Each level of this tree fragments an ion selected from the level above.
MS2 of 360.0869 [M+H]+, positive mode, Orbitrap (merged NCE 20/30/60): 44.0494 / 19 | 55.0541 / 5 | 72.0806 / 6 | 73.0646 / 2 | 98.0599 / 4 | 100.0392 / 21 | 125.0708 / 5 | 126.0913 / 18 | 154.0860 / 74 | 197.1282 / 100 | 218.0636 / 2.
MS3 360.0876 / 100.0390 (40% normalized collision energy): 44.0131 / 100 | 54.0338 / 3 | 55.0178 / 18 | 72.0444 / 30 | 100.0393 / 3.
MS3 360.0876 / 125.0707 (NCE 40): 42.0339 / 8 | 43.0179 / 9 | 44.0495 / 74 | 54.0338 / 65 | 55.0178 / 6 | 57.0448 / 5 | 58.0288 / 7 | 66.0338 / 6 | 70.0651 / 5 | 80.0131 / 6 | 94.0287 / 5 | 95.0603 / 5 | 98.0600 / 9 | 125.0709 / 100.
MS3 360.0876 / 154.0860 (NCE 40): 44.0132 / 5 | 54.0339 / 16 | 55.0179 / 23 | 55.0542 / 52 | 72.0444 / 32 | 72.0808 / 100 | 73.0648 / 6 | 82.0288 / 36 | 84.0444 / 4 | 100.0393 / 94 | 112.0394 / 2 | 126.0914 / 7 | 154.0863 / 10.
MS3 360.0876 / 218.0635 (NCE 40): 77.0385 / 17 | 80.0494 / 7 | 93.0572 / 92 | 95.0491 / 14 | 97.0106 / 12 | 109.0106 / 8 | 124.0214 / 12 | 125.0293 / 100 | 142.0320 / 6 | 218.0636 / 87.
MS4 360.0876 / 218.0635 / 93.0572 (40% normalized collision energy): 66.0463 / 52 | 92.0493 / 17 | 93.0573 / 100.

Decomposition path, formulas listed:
C15H20Cl2N3O3+, minus C11H14Cl2N2O gives C4H6NO2+
C15H20Cl2N3O3+, minus C9H11Cl2NO2 gives C6H9N2O+
C15H20Cl2N3O3+, minus C7H8Cl2N2O gives C8H12NO2+
1. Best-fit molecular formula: C15H19Cl2N3O3
2. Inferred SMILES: CN1CC(C(=O)NC(C)(C)COc2ncc(Cl)cc2Cl)CC1=O
